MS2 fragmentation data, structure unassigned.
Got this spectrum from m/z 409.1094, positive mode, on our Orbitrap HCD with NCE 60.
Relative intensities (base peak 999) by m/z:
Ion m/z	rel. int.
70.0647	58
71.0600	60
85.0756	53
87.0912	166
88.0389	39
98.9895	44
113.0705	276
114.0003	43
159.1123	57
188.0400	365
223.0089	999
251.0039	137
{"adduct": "[M+H]+", "formula": "C18H21ClN4O3S", "groups": "amide; aniline nitrogen; carbamate; benzene ring; piperazine; thiazole; aryl chloride", "smiles": "c1(Cl)cccc(Nc2nc(CC(=O)N3CCN(C(=O)OCC)CC3)cs2)c1"}
